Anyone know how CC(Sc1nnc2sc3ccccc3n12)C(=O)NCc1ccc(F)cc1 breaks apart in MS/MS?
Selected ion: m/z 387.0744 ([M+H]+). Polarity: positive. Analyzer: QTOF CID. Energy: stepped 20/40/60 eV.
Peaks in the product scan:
83.030 4
105.045 2
109.045 73
123.061 2
149.017 25
152.087 2
165.978 9
175.031 3
176.030 8
177.978 3
191.981 8
192.989 7
208.000 4
234.016 46
262.011 100
387.075 31
